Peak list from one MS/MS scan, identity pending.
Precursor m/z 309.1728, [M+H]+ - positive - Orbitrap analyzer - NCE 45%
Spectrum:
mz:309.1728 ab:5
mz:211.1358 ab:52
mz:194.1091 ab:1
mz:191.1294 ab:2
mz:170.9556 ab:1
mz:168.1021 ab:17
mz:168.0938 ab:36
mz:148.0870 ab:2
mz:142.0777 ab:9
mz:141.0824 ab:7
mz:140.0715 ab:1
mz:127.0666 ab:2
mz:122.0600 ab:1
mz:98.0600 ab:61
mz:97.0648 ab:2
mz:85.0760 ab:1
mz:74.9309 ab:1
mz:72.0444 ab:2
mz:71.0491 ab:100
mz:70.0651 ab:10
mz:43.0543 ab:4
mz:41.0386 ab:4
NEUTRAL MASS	308.1649
FRAGMENTS	211.1358 C10H16FN4+, 98.0600 C5H8NO+, 71.0491 C4H7O+
FORMULA	C15H21FN4O2
RDBE	7
SMILES	CCc1ncnc(N2CCN(C(=O)C3CCCO3)CC2)c1F
